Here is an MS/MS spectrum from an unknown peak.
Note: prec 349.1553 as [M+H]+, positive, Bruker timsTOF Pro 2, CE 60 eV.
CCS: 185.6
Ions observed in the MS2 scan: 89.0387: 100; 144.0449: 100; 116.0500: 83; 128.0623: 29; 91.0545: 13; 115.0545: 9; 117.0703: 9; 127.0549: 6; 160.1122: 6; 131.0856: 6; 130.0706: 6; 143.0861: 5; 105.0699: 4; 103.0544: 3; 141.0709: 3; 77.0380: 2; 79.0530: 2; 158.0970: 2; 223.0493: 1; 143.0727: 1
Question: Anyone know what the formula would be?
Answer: C21H20N2O3
Question: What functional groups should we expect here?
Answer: carboxylic acid; amide; benzene ring; indole; piperidine
Question: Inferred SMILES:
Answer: O=C(c1cc2ccccc2[nH]1)N1CCC(C(=O)O)(c2ccccc2)CC1
Question: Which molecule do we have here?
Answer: 1-(1H-indole-2-carbonyl)-4-phenylpiperidine-4-carboxylic acid
